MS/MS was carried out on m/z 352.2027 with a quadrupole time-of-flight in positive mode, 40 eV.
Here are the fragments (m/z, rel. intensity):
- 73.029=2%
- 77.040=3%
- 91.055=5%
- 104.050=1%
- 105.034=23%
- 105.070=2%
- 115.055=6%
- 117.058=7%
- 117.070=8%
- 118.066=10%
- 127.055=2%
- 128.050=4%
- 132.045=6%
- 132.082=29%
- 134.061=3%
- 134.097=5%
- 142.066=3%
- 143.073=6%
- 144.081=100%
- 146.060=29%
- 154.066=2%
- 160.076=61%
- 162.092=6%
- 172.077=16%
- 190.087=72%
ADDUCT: [M+H]+
FORMULA: C21H25N3O2
SMILES: O=C(c1ccccc1N1CCOCC1)N1CCN(c2ccccc2)CC1
